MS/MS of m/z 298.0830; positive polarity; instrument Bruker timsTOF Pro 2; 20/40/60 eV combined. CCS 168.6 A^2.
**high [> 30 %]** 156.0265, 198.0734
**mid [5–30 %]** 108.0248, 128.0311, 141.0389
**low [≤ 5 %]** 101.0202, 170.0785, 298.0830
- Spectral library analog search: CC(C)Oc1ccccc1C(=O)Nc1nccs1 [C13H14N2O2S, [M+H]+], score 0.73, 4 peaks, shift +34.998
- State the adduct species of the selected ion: [M+H]+
- Exact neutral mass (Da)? 297.0747
- Formula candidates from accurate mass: C10H14F3N3O2S (-0.5 ppm), C12H12FN3O5 (-1.3 ppm), C13H13F2N3OS (+3.3 ppm), C14H16ClNO4 (-3.6 ppm); 44 CHNOPSFCl formulas within 10 ppm
- What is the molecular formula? C13H13F2N3OS
- What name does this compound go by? 3,5-difluoro-4-(propylamino)-N-(1,3-thiazol-2-yl)benzamide
- Resolved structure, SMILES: CCCNc1c(F)cc(C(=O)Nc2nccs2)cc1F
